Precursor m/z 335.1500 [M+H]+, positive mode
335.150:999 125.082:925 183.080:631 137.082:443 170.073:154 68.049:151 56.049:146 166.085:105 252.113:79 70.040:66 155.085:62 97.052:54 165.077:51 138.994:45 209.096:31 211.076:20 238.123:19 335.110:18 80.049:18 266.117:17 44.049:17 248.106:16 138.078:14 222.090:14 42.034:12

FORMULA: C19H18N4O2
PRECURSOR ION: C19H19N4O2+
SMILES: O=C(COc1ccc(-c2ccccc2)cc1)N1CC(n2nccn2)C1
INSTRUMENT: Orbitrap ID-X
COLLISION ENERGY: NCE 20%
